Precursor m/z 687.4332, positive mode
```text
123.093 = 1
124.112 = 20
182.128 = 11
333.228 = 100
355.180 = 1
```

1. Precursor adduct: [2M+Na]+
2. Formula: C18H28N4O2
3. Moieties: amide; secondary amine; piperidine; pyrrolidine
4. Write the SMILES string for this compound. Cc1nc(CC2CCCN(C(=O)C3CC4CCCCC4N3)C2)no1
5. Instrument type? Bruker timsTOF Pro 2
6. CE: stepped 20/40/60 eV
7. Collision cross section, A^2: 260.1
